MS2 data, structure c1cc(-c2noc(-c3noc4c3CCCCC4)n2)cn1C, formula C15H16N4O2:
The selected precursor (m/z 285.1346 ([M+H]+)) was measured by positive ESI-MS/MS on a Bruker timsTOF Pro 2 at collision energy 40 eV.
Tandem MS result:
over 30%	91.055, 95.061, 122.072 [C6H8N3+], 136.076 [C8H10NO+], 164.071
5 to 30%	77.040, 79.055, 80.014 [C4H2NO+], 80.050 [C5H6N+], 81.058 [C5H7N+], 81.071, 93.058 [C6H7N+], 93.070, 94.066 [C6H8N+], 106.066 [C7H8N+], 107.061, 108.081 [C7H10N+], 109.065, 118.066 [C8H8N+], 120.056 [C6H6N3+]
